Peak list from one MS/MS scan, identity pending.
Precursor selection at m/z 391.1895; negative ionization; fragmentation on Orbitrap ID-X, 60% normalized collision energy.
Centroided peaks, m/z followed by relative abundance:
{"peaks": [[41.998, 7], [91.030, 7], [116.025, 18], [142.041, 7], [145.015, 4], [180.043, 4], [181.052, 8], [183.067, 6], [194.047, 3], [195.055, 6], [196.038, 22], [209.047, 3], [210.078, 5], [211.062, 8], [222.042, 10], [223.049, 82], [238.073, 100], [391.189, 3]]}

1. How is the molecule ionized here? [M-H]-
2. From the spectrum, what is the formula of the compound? C21H24N6O2
3. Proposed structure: n1(C)cc(-c2nc3ccccn3c2NC(=O)N2CC3CC4CC3C2C4OC)cn1
